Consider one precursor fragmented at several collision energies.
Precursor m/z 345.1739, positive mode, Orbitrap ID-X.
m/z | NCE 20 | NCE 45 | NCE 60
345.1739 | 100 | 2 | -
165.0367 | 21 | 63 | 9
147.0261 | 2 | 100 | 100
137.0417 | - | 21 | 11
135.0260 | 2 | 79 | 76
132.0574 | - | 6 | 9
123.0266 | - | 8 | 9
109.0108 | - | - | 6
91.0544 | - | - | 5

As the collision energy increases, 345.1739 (C18H25N4OS+) gives way to 147.0261 (C9H7S+) as the dominant ion.
ADDUCT: [M+H]+
FRAGMENTS: 165.0367 C9H9OS+; 147.0261 C9H7S+; 137.0417 C8H9S+; 135.0260 C8H7S+
FORMULA: C18H24N4OS
SMILES: CCSc1ccccc1C(=O)N1CCN(c2nccn2CC)CC1
